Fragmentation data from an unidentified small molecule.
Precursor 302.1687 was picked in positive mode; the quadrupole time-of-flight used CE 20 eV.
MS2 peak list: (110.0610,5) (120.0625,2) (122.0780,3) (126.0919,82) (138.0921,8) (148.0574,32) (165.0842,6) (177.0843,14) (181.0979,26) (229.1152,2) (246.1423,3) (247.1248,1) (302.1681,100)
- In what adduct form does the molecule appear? [M+H]+
- Formula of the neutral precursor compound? C14H21F2N3O2
- Putative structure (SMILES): CCc1noc(CC)c1CNC(=O)N1CCCC1C(F)F
